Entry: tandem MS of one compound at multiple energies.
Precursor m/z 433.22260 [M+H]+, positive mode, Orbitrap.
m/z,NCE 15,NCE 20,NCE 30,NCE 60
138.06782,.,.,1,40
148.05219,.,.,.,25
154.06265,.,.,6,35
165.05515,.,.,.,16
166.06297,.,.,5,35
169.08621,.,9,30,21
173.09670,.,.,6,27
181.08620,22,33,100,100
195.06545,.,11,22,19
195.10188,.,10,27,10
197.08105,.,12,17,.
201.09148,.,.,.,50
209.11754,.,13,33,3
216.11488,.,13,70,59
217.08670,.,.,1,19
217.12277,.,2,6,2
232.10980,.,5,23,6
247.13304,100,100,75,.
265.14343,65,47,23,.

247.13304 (C15H19O3+) dominates at low energy and 181.08620 (C10H13O3+) at high energy.
Fragmentation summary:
265.14343 C15H21O4+, 247.13304 C15H19O3+, 232.10980 C14H16O3+, 217.08670 C13H13O3+, 216.11488 C14H16O2+, 209.11754 C12H17O3+, 201.09148 C13H13O2+, 197.08105 C10H13O4+
What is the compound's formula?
C24H32O7
Compound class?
Furanoid lignans / Tetrahydrofuran lignans
What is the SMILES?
c1(OC)c(OC)cc(C2OC(c3cc(OC)c(OC)c(OC)c3)C(C)C2C)cc1OC
Name:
(2R,3R,4R,5R)-3,4-dimethyl-2,5-bis(3,4,5-trimethoxyphenyl)oxolane
Source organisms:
Virola surinamensis, Piper solmsianum, Beilschmiedia tsangii, Licaria aurea
